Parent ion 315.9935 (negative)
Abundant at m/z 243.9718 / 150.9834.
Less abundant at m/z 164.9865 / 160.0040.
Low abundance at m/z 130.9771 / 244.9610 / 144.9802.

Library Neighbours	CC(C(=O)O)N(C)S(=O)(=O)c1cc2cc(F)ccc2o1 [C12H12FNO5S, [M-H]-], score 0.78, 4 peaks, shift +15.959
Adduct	[M-H]-
Neutral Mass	317.0003
Candidate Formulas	C9H10F3NO4S2 (+1.4 ppm), C9H11ClF3N3S2 (-8.6 ppm), C11H4F4N3O2P (+9.6 ppm); 72 CHNOPSFCl formulas within 10 ppm
Formula	C9H10F3NO4S2
Fragments	243.9718 C6H5F3NO2S2-, 150.9834 C5H2F3S-, 130.9771 C5HF2S-
Groups	carboxylic acid, sulfonamide, thiophene, trifluoromethyl
Smiles	CN(CCC(=O)O)S(=O)(=O)c1ccc(C(F)(F)F)s1
Instrument	Bruker timsTOF Pro 2
Collision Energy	20/40/60 eV combined
Ccs	159.6
